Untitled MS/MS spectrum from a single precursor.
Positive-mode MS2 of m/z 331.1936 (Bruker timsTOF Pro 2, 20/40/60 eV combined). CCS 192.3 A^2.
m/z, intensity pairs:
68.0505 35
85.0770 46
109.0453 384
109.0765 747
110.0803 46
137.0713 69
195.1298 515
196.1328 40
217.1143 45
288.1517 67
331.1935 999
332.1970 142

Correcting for [M+H]+, the parent compound comes out at 331.1936 - 1.0073 = 330.1863 Da.
Even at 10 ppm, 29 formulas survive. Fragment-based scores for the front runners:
C15H24F2N4O2 -1.2 ppm, 82%
C18H23FN4O +2.2 ppm, 87%
C15H27FN4OS -8.0 ppm, 82%
Record: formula C18H23FN4O; mass accuracy +2.2 ppm; RDBE 9; chosen by fragment support.
MS2 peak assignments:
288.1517 C16H19FN3O+, loss of C2H5N
217.1143 C13H14FN2+, loss of C5H10N2O
195.1298 C11H16FN2+, loss of C7H8N2O
137.0713 C7H9N2O+, loss of C11H15FN2
109.0765 C6H9N2+, loss of C12H15FN2O
109.0453 C7H6F+, loss of C11H18N4O; fluorobenzyl
85.0770 C4H9N2+, loss of C14H15FN2O
Substructure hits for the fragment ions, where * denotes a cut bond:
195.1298 *N1CCN(Cc2cccc(F)c2)CC1
137.0713 *C(=O)Cc1c(C)n[nH]c1C
109.0765 *Cc1c(C)n[nH]c1C
109.0453 *Cc1cccc(F)c1
Record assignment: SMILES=Cc1n[nH]c(C)c1CC(=O)N1CCN(Cc2cccc(F)c2)CC1; formula=C18H23FN4O
